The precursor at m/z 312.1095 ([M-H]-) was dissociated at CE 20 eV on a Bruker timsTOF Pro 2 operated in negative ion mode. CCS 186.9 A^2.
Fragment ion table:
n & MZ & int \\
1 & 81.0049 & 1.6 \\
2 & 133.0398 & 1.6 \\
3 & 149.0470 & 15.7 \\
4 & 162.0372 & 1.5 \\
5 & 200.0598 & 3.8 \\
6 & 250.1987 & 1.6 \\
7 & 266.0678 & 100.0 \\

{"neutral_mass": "313.1175", "candidate_formulas": "C9H16N9O2P (+1.0 ppm), C11H20FNO8 (-1.7 ppm), C14H19NO7 (+2.0 ppm), C15H15N5O3 (-2.3 ppm); 37 CHNOPSFCl formulas within 10 ppm", "formula": "C15H15N5O3", "fragments": "266.0678 C13H8N5O2-, 149.0470 C6H5N4O-", "smiles": "CCOC(=O)Nc1cccc(Oc2cc(C)nc3ncnn23)c1"}
